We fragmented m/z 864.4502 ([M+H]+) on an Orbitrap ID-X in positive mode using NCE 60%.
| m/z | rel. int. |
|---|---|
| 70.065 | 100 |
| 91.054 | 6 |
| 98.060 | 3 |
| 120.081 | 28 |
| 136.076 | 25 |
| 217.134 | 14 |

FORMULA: C44H61N7O11
PRECURSOR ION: C44H62N7O11+
FRAGMENTS: 217.134 C13H17N2O+, 136.076 C8H10NO+, 120.081 C8H10N+, 91.054 C7H7+, 70.065 C4H8N+
DIAGNOSTIC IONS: 136.076 = tyrosine immonium; 120.081 = phenylalanine immonium; 91.054 = benzyl/tropylium; 70.065 = pyrrolinium (proline/pyrrolidine immonium)
CLASS: Organic acids and derivatives > Carboxylic acids and derivatives > Amino acids, peptides, and analogues
GROUPS: carboxylic acid; amide; phenol; primary amine; benzene ring; pyrrolidine
NAME: H-Tyr-Pro-Phe-Val-Glu-Pro-Ile-OH
SMILES: CCC(C)C(NC(=O)C1CCCN1C(=O)C(CCC(=O)O)NC(=O)C(NC(=O)C(Cc1ccccc1)NC(=O)C1CCCN1C(=O)C(N)Cc1ccc(O)cc1)C(C)C)C(=O)O
